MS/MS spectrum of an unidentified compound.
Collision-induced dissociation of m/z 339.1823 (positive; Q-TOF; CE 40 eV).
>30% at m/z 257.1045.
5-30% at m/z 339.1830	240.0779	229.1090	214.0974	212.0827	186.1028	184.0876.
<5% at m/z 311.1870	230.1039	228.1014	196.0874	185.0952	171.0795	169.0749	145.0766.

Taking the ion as [M+H]+, the neutral mass is 339.1823 - 1.0073 = 338.1750 Da.
Mass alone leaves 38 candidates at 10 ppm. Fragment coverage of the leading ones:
C10H24FN8O2P +1.9 ppm, 97%
C19H22N4O2 +2.2 ppm, 100%
C17H27N2O3P -2.7 ppm, 98%
C11H26N6O4S +4.1 ppm, 95%
C17H21F3N4 +9.4 ppm, 98%
In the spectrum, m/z 311.1870 is attributed to C18H23N4O+ from C19H22N4O2, which C17H21F3N4 cannot reproduce.
Formula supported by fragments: C19H22N4O2, +2.2 ppm, RDBE 11.
Can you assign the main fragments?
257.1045 C13H13N4O2+, loss of C6H10
229.1090 C12H13N4O+, loss of C7H10O
214.0974 C12H12N3O+, loss of C7H11NO
212.0827 C12H10N3O+, loss of C7H13NO
186.1028 C11H12N3+, loss of C8H11NO2
Give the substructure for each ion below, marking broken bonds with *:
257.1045 *NC(=O)c1cc(-c2ccco2)nc2c1c(C)nn2C
214.0974 *c1cc(-c2ccco2)nc2c1c(C)nn2C
212.0827 *c1cc(-c2ccco2)nc2c1c(C)nn2C
We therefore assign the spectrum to C1(NC(=O)c2cc(-c3ccco3)nc3c2c(C)nn3C)CCCCC1, a compound of formula C19H22N4O2.
